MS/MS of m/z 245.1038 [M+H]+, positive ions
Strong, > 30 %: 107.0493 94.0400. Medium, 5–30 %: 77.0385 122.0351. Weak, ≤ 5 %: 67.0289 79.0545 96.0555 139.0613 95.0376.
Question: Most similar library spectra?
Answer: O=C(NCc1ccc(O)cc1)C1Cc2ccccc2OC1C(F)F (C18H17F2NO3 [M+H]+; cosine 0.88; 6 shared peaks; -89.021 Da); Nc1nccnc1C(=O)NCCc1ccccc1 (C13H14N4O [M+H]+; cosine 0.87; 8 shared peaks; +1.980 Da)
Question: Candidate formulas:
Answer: C6H18Cl2N6 (-2.0 ppm), C12H12N4O2 (+2.0 ppm), C7H12F4N4O (+7.4 ppm), C7H18FN2O4P (-9.4 ppm); 15 CHNOPSFCl formulas within 10 ppm
Question: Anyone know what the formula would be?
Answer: C12H12N4O2
Question: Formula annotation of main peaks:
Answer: 122.0351 C5H4N3O+, 107.0493 C7H7O+, 94.0400 C4H4N3+, 79.0545 C6H7+, 77.0385 C6H5+
Question: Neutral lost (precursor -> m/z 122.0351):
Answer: C7H9NO
Question: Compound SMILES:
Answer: Nc1nccnc1C(=O)NCc1ccc(O)cc1
Question: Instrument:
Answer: Bruker timsTOF Pro 2
Question: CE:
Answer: 40 eV
Question: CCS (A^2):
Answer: 163.0
